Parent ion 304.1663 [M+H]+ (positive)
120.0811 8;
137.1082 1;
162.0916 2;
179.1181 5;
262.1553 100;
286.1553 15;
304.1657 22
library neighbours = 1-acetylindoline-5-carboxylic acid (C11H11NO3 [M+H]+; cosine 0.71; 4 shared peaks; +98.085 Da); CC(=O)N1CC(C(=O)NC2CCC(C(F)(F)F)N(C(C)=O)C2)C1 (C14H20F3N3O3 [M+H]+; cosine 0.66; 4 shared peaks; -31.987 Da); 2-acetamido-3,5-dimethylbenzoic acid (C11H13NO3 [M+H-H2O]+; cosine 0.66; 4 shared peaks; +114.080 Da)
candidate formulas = C13H22FN3O4 (-1.4 ppm), C16H21N3O3 (+2.4 ppm), C14H18FN7 (-5.8 ppm), C9H18FN9O2 (+7.5 ppm), C16H24ClF2N (+8.2 ppm); 20 CHNOPSFCl formulas within 10 ppm
formula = C16H21N3O3
smiles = CC(=O)Nc1ccc(CCNC(=O)CC2CCC(=O)N2)cc1
instrument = Bruker timsTOF Pro 2
collision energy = 20 eV
ccs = 164.7
